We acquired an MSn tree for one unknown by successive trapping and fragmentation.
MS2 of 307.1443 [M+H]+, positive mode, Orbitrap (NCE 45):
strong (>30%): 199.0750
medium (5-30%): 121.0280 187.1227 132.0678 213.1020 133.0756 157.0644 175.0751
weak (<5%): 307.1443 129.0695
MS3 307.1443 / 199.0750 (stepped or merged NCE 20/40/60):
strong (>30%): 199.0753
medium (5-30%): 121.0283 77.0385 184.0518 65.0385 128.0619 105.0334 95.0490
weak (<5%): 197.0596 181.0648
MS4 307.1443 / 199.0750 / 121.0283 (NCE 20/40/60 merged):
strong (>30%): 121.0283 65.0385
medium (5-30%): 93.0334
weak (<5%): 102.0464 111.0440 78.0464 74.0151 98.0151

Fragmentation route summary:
C19H19N2O2+, minus C6H8N2 gives C13H11O2+, minus C6H6 gives C7H5O2+
Predicted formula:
C19H18N2O2
Suggested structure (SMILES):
Nc1ccccc1NC1=C2C(=O)c3ccccc3OC2CCC1
